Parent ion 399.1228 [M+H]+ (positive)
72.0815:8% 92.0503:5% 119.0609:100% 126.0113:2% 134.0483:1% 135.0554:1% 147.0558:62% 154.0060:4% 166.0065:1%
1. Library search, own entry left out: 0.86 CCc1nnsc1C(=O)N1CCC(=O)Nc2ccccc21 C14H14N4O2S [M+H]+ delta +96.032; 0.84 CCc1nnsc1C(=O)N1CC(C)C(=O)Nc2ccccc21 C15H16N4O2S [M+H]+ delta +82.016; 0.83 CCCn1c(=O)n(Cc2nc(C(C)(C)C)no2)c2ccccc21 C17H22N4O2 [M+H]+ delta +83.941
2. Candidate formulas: C11H21ClFN8O3P (+2.1 ppm), C20H19ClN4O3 (+2.4 ppm), C15H20Cl2N8O (+4.5 ppm); 185 CHNOPSFCl formulas within 10 ppm
3. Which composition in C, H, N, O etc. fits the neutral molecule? C20H19ClN4O3
4. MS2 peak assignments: 147.0558 C8H7N2O+, 119.0609 C7H7N2+, 72.0815 C4H10N+
5. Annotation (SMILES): O=C(Cn1c(=O)[nH]c2ccccc21)Nc1ccc(Cl)cc1C(=O)N1CCCC1
6. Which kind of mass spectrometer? Bruker timsTOF Pro 2
7. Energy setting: 60 eV
8. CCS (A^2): 190.6
